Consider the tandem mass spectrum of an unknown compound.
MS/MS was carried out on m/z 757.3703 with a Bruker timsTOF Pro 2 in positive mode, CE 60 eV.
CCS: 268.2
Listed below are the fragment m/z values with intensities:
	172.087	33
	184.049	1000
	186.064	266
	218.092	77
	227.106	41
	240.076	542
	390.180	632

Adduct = [2M+Na]+
Fragments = 240.076 C11H11N3NaO2+, 186.064 C8H9N3NaO+, 184.049 C8H7N3NaO+
Formula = C21H25N3O3
Groups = amide, lactam, benzene ring, pyridine
Smiles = c1(OC(C)C(=O)N2CC(=O)Nc3c(C)ccnc32)cc(C)ccc1C(C)C
